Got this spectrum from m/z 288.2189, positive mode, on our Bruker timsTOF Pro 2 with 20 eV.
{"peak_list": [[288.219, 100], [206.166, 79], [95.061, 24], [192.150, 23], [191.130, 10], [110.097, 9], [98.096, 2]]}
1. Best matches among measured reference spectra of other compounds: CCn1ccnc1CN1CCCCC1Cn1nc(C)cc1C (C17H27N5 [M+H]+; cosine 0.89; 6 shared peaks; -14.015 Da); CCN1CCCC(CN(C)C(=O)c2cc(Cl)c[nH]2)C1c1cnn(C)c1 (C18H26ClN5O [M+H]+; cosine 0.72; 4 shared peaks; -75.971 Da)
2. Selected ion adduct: [M+H]+
3. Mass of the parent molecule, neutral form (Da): 287.2110
4. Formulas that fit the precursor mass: C13H26FN5O (-1.8 ppm), C16H25N5 (+2.2 ppm), C15H29NO4 (+6.8 ppm), C13H29N5S (-9.6 ppm); 5 CHNOPSFCl formulas within 10 ppm
5. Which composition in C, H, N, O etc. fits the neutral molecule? C16H25N5
6. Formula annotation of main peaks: 206.166 C12H20N3+; 192.150 C11H18N3+; 110.097 C7H12N+; 95.061 C5H7N2+
7. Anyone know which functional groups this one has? tertiary amine; piperidine; imidazole; pyrazole
8. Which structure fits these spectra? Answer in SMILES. Cc1cc(C)n(CC2CCCCN2Cc2nccn2C)n1
